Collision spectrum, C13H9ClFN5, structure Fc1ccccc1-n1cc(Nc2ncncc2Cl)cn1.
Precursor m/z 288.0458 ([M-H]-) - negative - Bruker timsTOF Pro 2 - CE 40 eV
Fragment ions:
- 5-30%: 225.0581, 135.0363, 198.0491, 92.0255, 171.0363, 197.0423
- 30-100%: 159.0367, 205.0504
